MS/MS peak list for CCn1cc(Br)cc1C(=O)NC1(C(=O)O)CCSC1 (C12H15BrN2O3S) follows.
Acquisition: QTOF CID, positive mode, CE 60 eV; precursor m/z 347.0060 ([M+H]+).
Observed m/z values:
65.039: 11, 66.047: 9, 92.050: 33 [C6H6N+], 92.933: 10, 93.057: 100 [C6H7N+], 116.933: 19, 143.945: 83 [C4H3BrN+], 171.939: 59 [C5H3BrNO+], 171.975: 8 [C6H7BrN+], 181.960: 11 [C7H5BrN+], 199.971: 45 [C7H7BrNO+]
